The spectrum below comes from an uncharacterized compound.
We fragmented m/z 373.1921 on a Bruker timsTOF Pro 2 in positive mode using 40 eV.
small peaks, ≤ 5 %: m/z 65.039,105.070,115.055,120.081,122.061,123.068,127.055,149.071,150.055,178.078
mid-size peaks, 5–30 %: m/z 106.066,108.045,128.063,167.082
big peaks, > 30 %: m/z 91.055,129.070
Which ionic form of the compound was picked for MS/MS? [M+H]+
Calculate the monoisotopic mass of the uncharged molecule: 372.1838
Which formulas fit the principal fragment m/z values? 167.082 C8H11N2O2+; 150.055 C8H8NO2+; 129.070 C10H9+; 128.063 C10H8+; 108.045 C6H6NO+; 106.066 C7H8N+; 105.070 C8H9+; 91.055 C7H7+
Annotate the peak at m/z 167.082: C8H11N2O2+
Any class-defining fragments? 91.055 = benzyl/tropylium
Give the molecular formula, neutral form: C24H24N2O2
Give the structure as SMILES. O=C(CCc1ccc(=O)[nH]c1)NC(c1ccccc1)C1CC1c1ccccc1
